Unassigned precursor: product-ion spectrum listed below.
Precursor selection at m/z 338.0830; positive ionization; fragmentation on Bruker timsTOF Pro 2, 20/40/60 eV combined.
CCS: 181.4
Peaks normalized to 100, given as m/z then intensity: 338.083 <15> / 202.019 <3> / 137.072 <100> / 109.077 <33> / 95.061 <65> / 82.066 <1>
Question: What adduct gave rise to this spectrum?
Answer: [M+H]+
Question: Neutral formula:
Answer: C16H17Cl2N3O
Question: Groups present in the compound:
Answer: amide; benzene ring; pyrazole; aryl chloride
Question: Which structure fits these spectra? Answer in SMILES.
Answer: Cn1ccc(CCC(=O)N2CCc3c(Cl)cc(Cl)cc3C2)n1
